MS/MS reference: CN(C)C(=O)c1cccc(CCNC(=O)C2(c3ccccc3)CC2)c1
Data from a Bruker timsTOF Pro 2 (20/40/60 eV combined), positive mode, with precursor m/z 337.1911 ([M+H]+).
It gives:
high (> 30 %):
103.0544, 115.0545, 117.0702, 131.0496, 292.1336, 337.1915
mid (5–30 %):
77.0386, 91.0543, 145.0653, 174.0554, 176.1075, 319.1808
CCS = 178.8
